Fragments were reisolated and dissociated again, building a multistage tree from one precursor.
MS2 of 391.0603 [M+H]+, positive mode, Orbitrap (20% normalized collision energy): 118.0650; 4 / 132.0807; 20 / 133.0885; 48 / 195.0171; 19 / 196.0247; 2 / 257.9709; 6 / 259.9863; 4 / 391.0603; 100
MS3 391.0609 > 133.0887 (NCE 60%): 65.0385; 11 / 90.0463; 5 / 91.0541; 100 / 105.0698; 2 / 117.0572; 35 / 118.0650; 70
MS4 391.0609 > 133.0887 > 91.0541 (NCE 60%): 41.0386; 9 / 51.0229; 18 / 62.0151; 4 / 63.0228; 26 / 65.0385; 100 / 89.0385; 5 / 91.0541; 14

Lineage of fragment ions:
C18H19N2O2S3+ -(C9H8NO2S3)-> C9H11N+ -(C2H4N)-> C7H7+
Which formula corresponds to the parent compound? C18H18N2O2S3
Into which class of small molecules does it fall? Organoheterocyclic compounds / Indoles and derivatives
Q: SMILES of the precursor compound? Cc1csc(-c2cc(S(=O)(=O)N3c4ccccc4CC3C)c(C)s2)n1
